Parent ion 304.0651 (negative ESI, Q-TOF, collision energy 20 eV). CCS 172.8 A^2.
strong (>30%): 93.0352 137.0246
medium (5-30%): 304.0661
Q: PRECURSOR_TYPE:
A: [M-H]-
Q: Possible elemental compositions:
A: C15H15NO4S (+0.6 ppm), C12H14ClF2N3O2 (-6.2 ppm), C11H15NO9 (-7.6 ppm), C7H11F4N5O4 (-7.7 ppm), C11H11N7O2S (+9.4 ppm); 53 CHNOPSFCl formulas within 10 ppm
Q: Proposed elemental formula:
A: C15H15NO4S
Q: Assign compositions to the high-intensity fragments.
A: 137.0246 C7H5O3-; 93.0352 C6H5O-
Q: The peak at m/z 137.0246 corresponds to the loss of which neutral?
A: C8H9NOS
Q: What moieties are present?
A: carboxylic acid, amide, benzene ring, thiophene
Q: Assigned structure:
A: Cc1cscc1C(=O)NCCOc1ccc(C(=O)O)cc1
